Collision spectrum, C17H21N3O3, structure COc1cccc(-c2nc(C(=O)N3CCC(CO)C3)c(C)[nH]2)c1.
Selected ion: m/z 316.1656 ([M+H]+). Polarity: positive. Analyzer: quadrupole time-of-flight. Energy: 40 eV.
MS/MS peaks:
* 102.0921, 8% C5H12NO+
* 146.0607, 2%
* 160.0765, 17%
* 172.0640, 2% C10H8N2O+
* 174.0557, 3%
* 187.0873, 3% C11H11N2O+
* 200.0589, 9% C11H8N2O2+
* 215.0825, 100% C12H11N2O2+
